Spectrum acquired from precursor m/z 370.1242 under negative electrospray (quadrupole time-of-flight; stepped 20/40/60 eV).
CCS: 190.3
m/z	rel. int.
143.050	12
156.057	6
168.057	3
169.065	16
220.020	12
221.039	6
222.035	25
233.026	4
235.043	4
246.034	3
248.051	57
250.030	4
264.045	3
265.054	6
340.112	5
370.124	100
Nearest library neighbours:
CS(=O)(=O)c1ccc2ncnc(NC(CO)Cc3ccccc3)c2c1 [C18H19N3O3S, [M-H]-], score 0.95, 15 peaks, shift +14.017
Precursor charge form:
[M-H]-
Anyone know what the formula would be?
C19H21N3O3S
2D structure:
Cc1ccccc1CC(CO)Nc1ncnc2ccc(S(C)(=O)=O)cc12
